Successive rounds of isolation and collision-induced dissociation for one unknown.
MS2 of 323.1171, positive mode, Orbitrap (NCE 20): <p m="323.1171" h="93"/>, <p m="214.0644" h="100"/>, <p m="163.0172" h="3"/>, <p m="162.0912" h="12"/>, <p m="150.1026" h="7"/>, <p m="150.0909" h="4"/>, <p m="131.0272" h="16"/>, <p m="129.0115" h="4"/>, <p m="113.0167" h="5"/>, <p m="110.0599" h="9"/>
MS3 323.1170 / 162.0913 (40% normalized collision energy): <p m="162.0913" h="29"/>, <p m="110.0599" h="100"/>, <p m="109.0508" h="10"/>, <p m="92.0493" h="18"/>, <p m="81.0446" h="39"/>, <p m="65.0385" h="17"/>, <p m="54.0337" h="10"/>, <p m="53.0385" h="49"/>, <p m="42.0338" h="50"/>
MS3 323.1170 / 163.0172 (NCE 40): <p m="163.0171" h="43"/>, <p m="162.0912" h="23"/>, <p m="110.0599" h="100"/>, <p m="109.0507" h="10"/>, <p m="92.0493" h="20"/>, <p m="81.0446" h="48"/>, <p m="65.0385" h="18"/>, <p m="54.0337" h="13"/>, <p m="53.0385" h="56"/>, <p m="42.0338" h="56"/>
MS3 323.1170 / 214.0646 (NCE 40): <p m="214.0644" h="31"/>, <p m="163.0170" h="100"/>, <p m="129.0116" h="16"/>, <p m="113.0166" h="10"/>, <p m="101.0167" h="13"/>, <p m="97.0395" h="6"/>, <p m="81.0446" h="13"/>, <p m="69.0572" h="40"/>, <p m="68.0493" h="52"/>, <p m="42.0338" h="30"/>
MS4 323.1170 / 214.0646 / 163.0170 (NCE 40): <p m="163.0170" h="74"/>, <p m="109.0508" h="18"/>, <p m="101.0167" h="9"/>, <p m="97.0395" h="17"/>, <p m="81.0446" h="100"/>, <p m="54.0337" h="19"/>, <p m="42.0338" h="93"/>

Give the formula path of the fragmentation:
C14H19N4O3S+, minus C4H7N3O2S gives C10H12NO+
C14H19N4O3S+, minus C6H7NO gives C8H12N3O2S+
adduct	[M+H]+
formula	C14H18N4O3S
smiles	Cc1ccc(OC2CCN(S(=O)(=O)c3cn(C)cn3)C2)nc1
